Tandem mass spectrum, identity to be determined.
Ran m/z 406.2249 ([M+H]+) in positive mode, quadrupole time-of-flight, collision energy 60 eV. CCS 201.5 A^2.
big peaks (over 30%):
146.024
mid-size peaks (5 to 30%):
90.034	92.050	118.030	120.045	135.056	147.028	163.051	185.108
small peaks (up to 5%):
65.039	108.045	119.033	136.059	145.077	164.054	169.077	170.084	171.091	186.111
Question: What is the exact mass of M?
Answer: 405.2165
Question: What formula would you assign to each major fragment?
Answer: 185.108 C12H13N2+, 163.051 C8H7N2O2+, 146.024 C8H4NO2+, 135.056 C7H7N2O+, 120.045 C7H6NO+, 118.030 C7H4NO+, 92.050 C6H6N+, 90.034 C6H4N+
Question: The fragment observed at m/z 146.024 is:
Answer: C8H4NO2+
Question: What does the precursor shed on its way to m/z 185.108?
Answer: C11H15N3O2
Question: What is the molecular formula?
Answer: C23H27N5O2
Question: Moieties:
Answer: amide, urea, benzene ring, piperidine, imidazole
Question: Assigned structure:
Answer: CC(C)n1c(C2CCCN(C(=O)c3cccc(NC(N)=O)c3)C2)nc2ccccc21
